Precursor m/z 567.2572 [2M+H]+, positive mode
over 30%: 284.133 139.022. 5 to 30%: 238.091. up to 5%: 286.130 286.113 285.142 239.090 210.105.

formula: C14H21NO3S
fragments: 238.091 C12H16NO2S+; 139.022 C7H7OS+
smiles: CC(C)(C(=O)OCC)N(C)C(=O)c1cc(C)sc1C
instrument: Bruker timsTOF Pro 2
collision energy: 20 eV
